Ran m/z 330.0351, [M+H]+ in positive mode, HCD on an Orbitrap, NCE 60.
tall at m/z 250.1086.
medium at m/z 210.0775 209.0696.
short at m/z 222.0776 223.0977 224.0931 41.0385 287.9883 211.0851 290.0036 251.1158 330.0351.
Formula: C14H12BrN5
Smiles: Brc1ccccc1Nc1ncnc2c1ncn2C1CC1
Name: N-(2-bromophenyl)-9-cyclopropyl-9H-purin-6-amine
